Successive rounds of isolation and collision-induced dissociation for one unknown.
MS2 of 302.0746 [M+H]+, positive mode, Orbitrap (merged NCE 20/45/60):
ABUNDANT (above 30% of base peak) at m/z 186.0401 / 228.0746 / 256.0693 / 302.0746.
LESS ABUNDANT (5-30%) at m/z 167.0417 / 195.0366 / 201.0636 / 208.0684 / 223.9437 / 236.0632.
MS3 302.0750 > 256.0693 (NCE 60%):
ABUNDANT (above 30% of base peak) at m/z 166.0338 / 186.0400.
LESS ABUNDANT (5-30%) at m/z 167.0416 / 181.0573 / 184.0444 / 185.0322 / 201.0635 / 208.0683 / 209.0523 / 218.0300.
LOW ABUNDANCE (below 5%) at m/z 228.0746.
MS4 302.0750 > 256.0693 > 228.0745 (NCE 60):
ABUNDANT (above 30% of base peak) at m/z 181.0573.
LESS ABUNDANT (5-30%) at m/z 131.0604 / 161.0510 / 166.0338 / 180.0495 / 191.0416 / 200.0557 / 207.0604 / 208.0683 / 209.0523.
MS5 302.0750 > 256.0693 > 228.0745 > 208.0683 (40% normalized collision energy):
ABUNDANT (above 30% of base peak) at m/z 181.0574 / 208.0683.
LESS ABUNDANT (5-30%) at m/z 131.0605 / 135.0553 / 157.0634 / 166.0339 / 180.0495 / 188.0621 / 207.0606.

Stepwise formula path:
C12H11F3N3O3+ -(CH2O2)-> C11H9F3N3O+ -(CO)-> C10H9F3N3+ -(FH)-> C10H8F2N3+
Question: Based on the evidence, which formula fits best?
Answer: C12H10F3N3O3
Question: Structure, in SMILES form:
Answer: CC(NC(=O)c1ccn2cc(C(F)(F)F)nc2c1)C(=O)O
